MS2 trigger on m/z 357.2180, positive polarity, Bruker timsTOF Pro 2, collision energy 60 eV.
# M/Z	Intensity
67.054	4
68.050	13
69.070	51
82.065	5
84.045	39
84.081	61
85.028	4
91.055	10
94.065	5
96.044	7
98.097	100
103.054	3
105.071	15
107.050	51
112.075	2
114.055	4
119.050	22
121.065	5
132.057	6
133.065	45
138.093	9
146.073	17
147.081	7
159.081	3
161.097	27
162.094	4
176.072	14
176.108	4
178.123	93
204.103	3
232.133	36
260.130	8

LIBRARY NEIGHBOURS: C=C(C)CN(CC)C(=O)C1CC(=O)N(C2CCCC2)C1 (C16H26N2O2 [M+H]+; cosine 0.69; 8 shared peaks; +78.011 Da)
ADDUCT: [M+H]+
NEUTRAL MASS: 356.2100
FORMULA: C21H28N2O3
GROUPS: amide, lactam, phenol, benzene ring, piperidine
SMILES: O=C1CC(C(=O)N2CCC(c3ccc(O)cc3)CC2)CN1C1CCCC1
